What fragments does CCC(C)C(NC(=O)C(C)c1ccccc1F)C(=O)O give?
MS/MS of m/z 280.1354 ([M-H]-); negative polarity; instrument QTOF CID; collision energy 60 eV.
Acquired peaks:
>30%: 130.0873 [C6H12NO2-]	131.0386	144.0455 [C9H6NO-]	158.0610 [C10H8NO-]. 5-30%: 116.0512	146.0635. <5%: 133.0661 [C9H9O-].
